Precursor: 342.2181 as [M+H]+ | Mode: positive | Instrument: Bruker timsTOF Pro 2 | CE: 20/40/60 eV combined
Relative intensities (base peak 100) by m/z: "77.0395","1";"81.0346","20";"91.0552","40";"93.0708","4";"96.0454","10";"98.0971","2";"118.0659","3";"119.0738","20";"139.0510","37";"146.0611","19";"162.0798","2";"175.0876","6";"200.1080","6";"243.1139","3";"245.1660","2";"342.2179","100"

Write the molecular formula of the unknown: C20H27N3O2
Structure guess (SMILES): CC1CCCN(Cc2ccc(CNC(=O)NCc3ccco3)cc2)C1
